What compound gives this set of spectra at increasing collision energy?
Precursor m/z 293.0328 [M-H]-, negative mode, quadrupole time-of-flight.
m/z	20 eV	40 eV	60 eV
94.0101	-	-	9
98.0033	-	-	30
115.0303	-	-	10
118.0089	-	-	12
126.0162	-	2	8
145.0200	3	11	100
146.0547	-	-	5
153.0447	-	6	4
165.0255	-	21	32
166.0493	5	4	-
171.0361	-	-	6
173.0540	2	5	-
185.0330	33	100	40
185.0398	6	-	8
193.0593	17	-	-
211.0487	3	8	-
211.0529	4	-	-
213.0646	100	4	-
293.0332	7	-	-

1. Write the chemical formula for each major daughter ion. 213.0646 C10H8F3N2-; 185.0330 C8H4F3N2-; 165.0255 C8H3F2N2-
2. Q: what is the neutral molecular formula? C11H10ClF3N2O2
3. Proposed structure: O=C(O)C1CCCN1c1ncc(C(F)(F)F)cc1Cl
4. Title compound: 1-[3-chloro-5-(trifluoromethyl)pyridin-2-yl]-pyrrolidine-2-carboxylic acid
